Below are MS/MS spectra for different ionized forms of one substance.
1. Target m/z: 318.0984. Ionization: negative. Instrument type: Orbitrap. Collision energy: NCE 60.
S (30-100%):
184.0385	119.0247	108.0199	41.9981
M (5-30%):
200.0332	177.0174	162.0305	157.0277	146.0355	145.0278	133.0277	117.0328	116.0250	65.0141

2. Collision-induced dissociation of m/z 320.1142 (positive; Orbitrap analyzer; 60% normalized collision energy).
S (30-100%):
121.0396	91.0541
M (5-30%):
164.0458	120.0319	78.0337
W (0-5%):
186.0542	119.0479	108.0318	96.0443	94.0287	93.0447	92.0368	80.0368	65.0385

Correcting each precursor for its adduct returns 319.1057 from 318.0984 as [M-H]-, 319.1069 from 320.1142 as [M+H]+.
Elemental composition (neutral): C17H13N5O2. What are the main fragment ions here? from the [M+H]+ precursor, 164.0458 C7H6N3O2+; 91.0541 C7H7+. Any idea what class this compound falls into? Ethers. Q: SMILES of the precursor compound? O=c1nc(Oc2cnn(Cc3ccccc3)c2)[nH]c2cnccc12.
